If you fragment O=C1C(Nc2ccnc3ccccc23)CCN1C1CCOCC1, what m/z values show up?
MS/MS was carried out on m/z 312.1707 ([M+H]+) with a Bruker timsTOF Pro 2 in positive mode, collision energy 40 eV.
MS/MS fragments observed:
strong (>30%): 171.092 [C11H11N2+] 312.171 [C18H22N3O2+]
medium (5-30%): 70.065 [C4H8N+] 228.113 [C13H14N3O+]
weak (<5%): 114.092 [C6H12NO+] 144.081 145.078 [C9H9N2+]
